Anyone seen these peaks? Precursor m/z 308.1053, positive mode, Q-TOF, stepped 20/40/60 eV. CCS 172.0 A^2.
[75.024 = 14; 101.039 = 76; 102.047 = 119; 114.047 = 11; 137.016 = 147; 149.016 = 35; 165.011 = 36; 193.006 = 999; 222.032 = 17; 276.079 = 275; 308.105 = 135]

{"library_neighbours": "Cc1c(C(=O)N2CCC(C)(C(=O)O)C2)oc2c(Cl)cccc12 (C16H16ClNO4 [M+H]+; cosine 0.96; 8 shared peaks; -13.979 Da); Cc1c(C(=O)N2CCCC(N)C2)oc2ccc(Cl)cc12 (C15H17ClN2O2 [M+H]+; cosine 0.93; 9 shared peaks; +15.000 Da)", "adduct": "[M+H]+", "neutral_mass": "307.0975", "formula": "C16H18ClNO3", "precursor_ion": "C16H19ClNO3+", "neutral_losses": "CH4O (methanol) to 276.079", "smiles": "COC1CCN(C(=O)c2oc3ccc(Cl)cc3c2C)CC1", "name": "1-(5-chloro-3-methyl-1-benzofuran-2-carbonyl)-4-methoxypiperidine"}
